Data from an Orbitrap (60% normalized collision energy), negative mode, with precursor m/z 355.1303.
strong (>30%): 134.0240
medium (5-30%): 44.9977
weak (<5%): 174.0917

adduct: [M+HCOO]-
neutral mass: 310.1317
formula: C18H18N2O3
precursor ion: C19H19N2O5-
smiles: Cc1cc(C)cc(NC(=O)CCn2c(=O)oc3ccccc32)c1
